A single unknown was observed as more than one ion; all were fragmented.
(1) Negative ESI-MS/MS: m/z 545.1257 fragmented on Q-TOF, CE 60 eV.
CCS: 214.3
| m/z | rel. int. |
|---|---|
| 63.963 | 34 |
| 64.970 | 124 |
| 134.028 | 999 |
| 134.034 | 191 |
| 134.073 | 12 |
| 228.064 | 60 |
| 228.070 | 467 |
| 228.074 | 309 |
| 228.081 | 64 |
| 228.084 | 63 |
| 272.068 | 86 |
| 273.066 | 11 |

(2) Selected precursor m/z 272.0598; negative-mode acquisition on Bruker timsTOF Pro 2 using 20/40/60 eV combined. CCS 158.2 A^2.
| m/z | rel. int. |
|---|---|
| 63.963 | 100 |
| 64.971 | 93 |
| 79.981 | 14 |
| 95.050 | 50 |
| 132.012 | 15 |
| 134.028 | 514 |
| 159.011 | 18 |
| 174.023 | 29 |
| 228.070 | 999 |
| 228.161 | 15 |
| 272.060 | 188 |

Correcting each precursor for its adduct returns 273.0665 from 545.1257 as [2M-H]-; 273.0671 from 272.0598 as [M-H]-.
Based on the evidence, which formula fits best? C11H15NO5S. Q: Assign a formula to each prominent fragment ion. from the [2M-H]- precursor, 228.070 C10H14NO3S-; 134.028 C4H8NO2S-; 64.970 HO2S-; 63.963 O2S-. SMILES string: Cc1cc(S(=O)(=O)N2CCC(C(=O)O)C2)c(C)o1.
